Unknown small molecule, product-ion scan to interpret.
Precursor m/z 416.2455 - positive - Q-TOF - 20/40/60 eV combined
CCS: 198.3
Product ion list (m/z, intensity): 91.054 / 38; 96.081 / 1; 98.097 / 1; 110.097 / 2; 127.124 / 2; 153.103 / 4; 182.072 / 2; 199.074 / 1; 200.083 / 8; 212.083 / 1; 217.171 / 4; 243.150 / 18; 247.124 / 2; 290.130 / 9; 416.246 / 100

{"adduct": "[M+H]+", "precursor_ion": "C25H30N5O+", "fragments": "290.130 C18H16N3O+, 243.150 C15H19N2O+, 217.171 C14H21N2+, 200.083 C11H10N3O+, 153.103 C8H13N2O+, 91.054 C7H7+", "formula": "C25H29N5O", "rdbe": "14", "groups": "tertiary amine; urea; benzene ring; pyrrolidine; pyrazole", "smiles": "c1cccc(CN2CCC3(CCN(C(=O)Nc4cn(C)nc4-c4ccccc4)C3)C2)c1"}
